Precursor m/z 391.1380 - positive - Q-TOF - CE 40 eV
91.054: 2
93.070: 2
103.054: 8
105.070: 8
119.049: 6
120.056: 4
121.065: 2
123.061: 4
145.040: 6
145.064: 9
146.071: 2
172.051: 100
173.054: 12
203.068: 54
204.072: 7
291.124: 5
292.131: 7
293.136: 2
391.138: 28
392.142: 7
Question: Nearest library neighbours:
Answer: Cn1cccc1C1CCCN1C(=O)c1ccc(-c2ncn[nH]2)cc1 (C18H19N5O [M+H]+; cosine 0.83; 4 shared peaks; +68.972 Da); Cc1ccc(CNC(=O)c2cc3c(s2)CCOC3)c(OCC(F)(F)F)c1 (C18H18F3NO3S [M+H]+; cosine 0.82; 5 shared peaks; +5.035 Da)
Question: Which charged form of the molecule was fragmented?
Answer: [M+H]+
Question: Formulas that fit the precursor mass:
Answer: C19H17F3N4O2 (+0.9 ppm), C16H24ClFN4O2S (+3.8 ppm), C14H23F4N2O4P (-6.2 ppm); 141 CHNOPSFCl formulas within 10 ppm
Question: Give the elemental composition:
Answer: C19H17F3N4O2
Question: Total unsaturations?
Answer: 12
Question: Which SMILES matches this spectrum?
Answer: O=C(NCc1ccc(COCC(F)(F)F)cc1)c1ccc(-n2cncn2)cc1
